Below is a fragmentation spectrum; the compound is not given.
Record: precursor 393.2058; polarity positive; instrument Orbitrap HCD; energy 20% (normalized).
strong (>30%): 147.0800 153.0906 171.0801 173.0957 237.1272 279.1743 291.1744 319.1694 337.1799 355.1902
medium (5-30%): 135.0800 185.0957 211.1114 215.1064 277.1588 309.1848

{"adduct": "[M+H]+", "formula": "C22H29FO5", "smiles": "FC12C(O)CC3(C)C(CC(C)C3(O)C(=O)CO)C1CCC1=CC(=O)C=CC12C"}
